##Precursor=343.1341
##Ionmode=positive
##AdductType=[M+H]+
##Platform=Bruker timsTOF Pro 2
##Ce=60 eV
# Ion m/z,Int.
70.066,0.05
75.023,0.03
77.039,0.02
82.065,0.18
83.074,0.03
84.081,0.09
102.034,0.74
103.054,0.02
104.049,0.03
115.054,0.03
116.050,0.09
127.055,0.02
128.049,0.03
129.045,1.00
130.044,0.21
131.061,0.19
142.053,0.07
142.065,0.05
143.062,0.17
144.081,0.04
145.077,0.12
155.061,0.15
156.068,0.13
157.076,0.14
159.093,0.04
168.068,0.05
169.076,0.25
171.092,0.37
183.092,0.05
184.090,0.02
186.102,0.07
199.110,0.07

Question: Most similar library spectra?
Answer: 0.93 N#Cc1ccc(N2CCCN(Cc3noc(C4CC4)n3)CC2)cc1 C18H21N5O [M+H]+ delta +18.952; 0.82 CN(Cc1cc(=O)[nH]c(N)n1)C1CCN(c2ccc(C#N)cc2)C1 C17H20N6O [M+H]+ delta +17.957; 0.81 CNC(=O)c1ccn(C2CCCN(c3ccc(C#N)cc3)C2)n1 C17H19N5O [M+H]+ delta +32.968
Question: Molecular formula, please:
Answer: C16H18N6OS
Question: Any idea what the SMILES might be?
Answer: N#Cc1ccc(N2CCCN(CC(=O)Nc3nncs3)CC2)cc1
